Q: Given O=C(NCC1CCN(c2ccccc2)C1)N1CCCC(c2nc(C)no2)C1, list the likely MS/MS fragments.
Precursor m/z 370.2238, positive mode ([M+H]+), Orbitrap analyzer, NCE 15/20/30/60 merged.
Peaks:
mz[106.0650]=9.3; mz[132.0806]=8.0; mz[139.0865]=7.8; mz[158.0963]=53.9; mz[160.1120]=19.2; mz[168.1131]=48.1; mz[203.1179]=100.0; mz[370.2224]=12.0
